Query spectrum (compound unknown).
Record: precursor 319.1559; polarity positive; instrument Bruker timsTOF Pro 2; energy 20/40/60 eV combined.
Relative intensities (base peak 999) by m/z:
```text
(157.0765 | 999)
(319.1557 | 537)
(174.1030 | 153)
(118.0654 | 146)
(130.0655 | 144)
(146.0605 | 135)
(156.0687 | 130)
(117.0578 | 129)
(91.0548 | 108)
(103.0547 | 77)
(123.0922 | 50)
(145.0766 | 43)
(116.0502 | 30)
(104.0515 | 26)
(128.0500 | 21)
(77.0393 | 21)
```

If [M+H]+ is correct, the neutral compound is 319.1559 - 1.0073 = 318.1486 Da.
Within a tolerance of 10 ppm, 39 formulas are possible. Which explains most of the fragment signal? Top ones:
C19H18N4O +1.8 ppm, 99%
C16H19FN4O2 -1.8 ppm, 100%
C9H16F2N10O +3.0 ppm, 99%
C16H22N4OS -8.8 ppm, 99%
Result: C19H18N4O (+1.8 ppm, RDBE 13). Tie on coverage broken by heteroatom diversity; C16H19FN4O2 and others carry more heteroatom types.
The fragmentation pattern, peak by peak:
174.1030 C10H12N3+, loss of C9H7NO
157.0765 C10H9N2+, loss of C9H10N2O
156.0687 C10H8N2+, loss of C9H11N2O
146.0605 C9H8NO+, loss of C10H11N3
130.0655 C9H8N+, loss of C10H11N3O
118.0654 C8H8N+, loss of C11H11N3O
117.0578 C8H7N+, loss of C11H12N3O
All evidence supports C19H18N4O with the connectivity O=C(NCc1nccn1-c1ccccc1)C1CC1c1cccnc1.
